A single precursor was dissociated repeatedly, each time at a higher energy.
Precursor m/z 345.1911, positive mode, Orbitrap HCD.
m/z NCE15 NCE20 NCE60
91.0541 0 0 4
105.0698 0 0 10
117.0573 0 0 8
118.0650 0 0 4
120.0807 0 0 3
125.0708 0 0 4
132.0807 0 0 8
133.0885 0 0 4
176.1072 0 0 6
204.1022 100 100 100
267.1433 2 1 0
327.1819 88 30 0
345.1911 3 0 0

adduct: [M+H]+
fragments: 327.1819 C18H23N4O2+; 204.1022 C12H14NO2+
formula: C18H24N4O3
smiles: Cc1cc(C(=O)NCC(O)c2ccnn2C)ccc1N1CCOCC1
